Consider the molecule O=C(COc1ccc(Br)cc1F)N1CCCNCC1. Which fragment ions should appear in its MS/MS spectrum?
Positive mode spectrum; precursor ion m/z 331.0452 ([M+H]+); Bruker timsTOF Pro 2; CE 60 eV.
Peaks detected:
68.0496 (19); 82.0657 (100); 94.0212 (21); 95.0287 (21); 96.0374 (67); 99.0690 (90); 123.0923 (18); 172.9412 (44)
